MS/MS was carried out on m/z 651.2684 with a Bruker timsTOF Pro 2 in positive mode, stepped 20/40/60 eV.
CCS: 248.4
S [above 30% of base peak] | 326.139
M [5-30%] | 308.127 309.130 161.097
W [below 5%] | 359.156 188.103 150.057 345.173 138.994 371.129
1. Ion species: [2M+H]+
2. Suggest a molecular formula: C19H19NO4
3. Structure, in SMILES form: COc1cc(NC(=O)C2CC2c2cccc(C)c2)ccc1C(=O)O
